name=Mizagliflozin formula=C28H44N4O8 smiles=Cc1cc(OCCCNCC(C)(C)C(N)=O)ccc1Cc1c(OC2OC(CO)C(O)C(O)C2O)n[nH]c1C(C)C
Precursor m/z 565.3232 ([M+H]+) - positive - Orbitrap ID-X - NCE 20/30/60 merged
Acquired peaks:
m/z          height       assignment
139.0866     999          C7H11N2O+
403.2709     224          C22H35N4O3+
316.2024     206          C18H26N3O2+
178.1229     139          C11H16NO+
44.0494      82           C2H6N+
273.1606     53           C16H21N2O2+
265.1916     33           C15H25N2O2+
157.1335     29           C8H17N2O+
124.0631     25           C6H8N2O+
248.1648     22           C15H22NO2+
140.1071     22           C8H14NO+
70.0649      21           C4H8N+
